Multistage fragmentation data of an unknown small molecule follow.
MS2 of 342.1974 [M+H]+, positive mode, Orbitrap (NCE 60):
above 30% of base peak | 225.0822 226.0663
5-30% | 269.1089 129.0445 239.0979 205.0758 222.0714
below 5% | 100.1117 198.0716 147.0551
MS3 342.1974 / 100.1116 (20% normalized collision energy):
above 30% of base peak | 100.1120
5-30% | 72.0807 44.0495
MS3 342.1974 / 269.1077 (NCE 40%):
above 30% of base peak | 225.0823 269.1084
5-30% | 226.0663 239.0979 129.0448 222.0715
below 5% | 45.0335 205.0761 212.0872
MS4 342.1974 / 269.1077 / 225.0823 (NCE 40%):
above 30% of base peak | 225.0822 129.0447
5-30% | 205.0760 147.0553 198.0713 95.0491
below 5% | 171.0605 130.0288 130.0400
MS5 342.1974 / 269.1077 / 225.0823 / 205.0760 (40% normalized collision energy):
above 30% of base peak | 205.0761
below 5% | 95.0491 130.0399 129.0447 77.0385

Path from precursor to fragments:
C20H25FN3O+, minus C14H11FN2O gives C6H14N+
1. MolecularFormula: C20H24FN3O
2. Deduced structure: CCN(CC)CCN1C(=O)c2ccccc2NC1c1cccc(F)c1
